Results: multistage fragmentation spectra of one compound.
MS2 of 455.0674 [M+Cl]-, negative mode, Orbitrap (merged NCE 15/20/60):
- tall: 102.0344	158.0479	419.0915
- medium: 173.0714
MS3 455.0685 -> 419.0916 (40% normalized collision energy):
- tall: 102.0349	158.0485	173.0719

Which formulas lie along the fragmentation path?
C22H17Cl2N4O3- -(ClH)-> C22H16ClN4O3-
1. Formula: C22H17ClN4O3
2. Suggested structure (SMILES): Cn1nc(CC(=O)Nc2ccc(Oc3ccncc3)c(Cl)c2)c2ccccc2c1=O
